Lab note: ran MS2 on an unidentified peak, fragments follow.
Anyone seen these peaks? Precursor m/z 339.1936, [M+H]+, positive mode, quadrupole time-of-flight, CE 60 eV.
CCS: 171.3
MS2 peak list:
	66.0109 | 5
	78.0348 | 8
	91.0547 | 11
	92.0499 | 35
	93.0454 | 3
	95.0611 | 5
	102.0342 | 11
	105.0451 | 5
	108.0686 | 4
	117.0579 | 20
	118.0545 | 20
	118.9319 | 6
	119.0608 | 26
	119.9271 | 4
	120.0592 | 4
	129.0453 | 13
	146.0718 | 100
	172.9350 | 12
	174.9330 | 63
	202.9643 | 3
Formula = C18H22N6O
Rdbe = 11
Smiles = C1CCC(c2ccnn2C)CN1C(=O)Cn1nc(C)c2cccnc21
Name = 1-[3-(1-methyl-1H-pyrazol-5-yl)piperidin-1-yl]-2-{3-methyl-1H-pyrazolo[3,4-b]pyridin-1-yl}ethan-1-one
